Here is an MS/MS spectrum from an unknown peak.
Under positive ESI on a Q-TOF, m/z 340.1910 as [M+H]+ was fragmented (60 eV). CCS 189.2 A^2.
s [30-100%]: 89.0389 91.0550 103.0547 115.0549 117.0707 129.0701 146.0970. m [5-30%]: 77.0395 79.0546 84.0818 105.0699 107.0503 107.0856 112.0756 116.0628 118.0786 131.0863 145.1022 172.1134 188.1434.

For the [M+H]+ case the neutral comes to 340.1910 - 1.0073 = 339.1837 Da.
Neutral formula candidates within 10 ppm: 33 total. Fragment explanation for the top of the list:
C21H25NO3 +0.8 ppm, 100%
C14H25N7OS -1.2 ppm, 100%
C17H21N7O +8.7 ppm, 100%
Explained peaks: C21H25NO3 ties C17H21N7O. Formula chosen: C21H25NO3 (+0.8 ppm, RDBE 10).
Breaking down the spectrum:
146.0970 C10H12N+, loss of C11H14O3
117.0707 C9H9+, loss of C12H17NO3
103.0547 C8H7+, loss of C13H19NO3
91.0550 C7H7+, loss of C14H19NO3; benzyl/tropylium
89.0389 C7H5+, loss of C14H21NO3
The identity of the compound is c1ccc(C2CCN(C(=O)C(C)Oc3cccc(CO)c3)CC2)cc1, formula C21H25NO3.
